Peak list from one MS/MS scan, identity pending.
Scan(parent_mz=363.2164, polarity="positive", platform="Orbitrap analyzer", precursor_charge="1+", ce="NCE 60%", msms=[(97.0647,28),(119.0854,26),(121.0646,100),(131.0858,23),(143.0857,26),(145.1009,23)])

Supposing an [M+H]+ ion, M works out to 363.2164 - 1.0073 = 362.2091 Da.
5 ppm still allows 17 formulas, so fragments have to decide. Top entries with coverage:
C21H30O5 -0.6 ppm, 90%
C15H31N4O4P +2.3 ppm, 90%
C12H24F2N10O -3.1 ppm, 78%
C22H31FOS +3.2 ppm, 90%
C22H26N4O -4.2 ppm, 90%
Tied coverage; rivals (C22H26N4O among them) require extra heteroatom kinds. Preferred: C21H30O5, -0.6 ppm, RDBE 7.
Key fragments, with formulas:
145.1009 C11H13+, loss of C10H18O5
143.0857 C11H11+, loss of C10H20O5
121.0646 C8H9O+, loss of C13H22O4
119.0854 C9H11+, loss of C12H20O5
97.0647 C6H9O+, loss of C15H22O4
Record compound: hydrocortisone [C21H30O5] CC12CCC(=O)C=C1CCC1C2C(O)CC2(C)C1CCC2(O)C(=O)CO
NP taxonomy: Terpenoids > Steroids
Primary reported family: Hominidae
